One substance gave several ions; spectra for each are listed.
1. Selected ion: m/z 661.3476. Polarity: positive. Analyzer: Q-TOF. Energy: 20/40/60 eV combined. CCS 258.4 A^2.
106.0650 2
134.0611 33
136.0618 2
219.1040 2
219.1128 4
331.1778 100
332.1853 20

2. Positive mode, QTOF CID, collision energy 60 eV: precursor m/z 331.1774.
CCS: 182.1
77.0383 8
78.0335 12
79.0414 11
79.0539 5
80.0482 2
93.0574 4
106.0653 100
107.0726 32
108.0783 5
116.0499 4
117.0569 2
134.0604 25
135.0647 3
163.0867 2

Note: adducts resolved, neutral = 330.1702 from 661.3476 as [2M+H]+; 330.1701 from 331.1774 as [M+H]+.
{"formula": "C17H22N4O3", "fragments": "from the [2M+H]+ precursor, 331.1778 C17H23N4O3+; 219.1128 C12H15N2O2+; 134.0611 C8H8NO+", "smiles": "c1cc(C(=O)N2CCOC(c3nnc(C(C)C)o3)C2)c(CC)cn1"}
